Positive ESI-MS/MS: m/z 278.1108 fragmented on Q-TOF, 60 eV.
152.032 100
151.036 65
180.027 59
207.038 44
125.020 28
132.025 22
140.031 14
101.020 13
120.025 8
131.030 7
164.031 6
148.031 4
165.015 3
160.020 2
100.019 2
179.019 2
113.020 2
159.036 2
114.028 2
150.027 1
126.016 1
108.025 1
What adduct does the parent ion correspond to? [M+H]+
Formulas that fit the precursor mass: C12H18F2NO2P (-2.9 ppm), C14H13F2N3O (+3.1 ppm), C6H17F2N5O3S (+5.4 ppm), C7H10F3N9 (+8.7 ppm); 23 CHNOPSFCl formulas within 10 ppm
What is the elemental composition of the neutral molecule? C14H13F2N3O
Which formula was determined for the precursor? C14H14F2N3O+
Which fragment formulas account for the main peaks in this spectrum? 207.038 C10H5F2N2O+; 164.031 C9H4F2N+
What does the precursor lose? C4H9N (pyrrolidine) to 207.038
Detected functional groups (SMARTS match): amide; benzene ring; pyrrolidine; pyrazole; aryl fluoride
Canonical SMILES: O=C(c1c[nH]nc1-c1c(F)cccc1F)N1CCCC1
Proposed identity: 3-(2,6-difluorophenyl)-4-(pyrrolidine-1-carbonyl)-1H-pyrazole
